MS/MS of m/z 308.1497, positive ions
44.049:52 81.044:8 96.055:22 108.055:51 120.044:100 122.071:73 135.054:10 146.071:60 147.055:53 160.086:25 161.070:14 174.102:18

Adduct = [M+H]+
Candidate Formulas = C9H21N7O3S (-0.8 ppm), C12H17F4N5 (+1.4 ppm), C9H18F5N5O (-2.4 ppm), C17H17N5O (-2.9 ppm), C11H22ClN5O3 (+4.3 ppm); 12 CHNOPSFCl formulas within 5 ppm
Formula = C17H17N5O
Smiles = c1cnc(N2CC3CN(c4nc5ccccc5o4)CC3C2)nc1
Name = 2-[5-(pyrimidin-2-yl)-octahydropyrrolo[3,4-c]pyrrol-2-yl]-1,3-benzoxazole
Instrument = Orbitrap ID-X
Collision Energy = NCE 60%
